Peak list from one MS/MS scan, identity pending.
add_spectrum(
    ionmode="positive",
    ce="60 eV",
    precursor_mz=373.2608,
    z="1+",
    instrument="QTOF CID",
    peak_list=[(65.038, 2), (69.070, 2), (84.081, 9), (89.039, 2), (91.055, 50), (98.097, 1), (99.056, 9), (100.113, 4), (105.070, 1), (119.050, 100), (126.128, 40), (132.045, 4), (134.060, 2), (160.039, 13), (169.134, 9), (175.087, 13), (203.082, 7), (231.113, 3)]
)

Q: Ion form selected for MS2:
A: [M+H]+
Q: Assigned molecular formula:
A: C21H32N4O2
Q: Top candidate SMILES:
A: CC1CCN(CCNC(=O)NCc2cccc(C(=O)N3CCCC3)c2)CC1
